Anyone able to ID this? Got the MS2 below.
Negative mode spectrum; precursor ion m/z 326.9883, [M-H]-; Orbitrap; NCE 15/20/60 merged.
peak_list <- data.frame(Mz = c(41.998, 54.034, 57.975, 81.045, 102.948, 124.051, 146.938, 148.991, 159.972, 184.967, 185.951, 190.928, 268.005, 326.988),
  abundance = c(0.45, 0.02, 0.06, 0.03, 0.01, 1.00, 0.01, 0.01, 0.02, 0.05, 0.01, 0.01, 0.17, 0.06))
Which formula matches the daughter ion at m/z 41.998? CNO-. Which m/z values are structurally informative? 41.998 = cyanate. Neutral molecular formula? C12H10Cl2N4OS. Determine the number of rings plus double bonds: 9. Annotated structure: Cn1nccc1C(=O)NC(=S)Nc1cc(Cl)cc(Cl)c1.
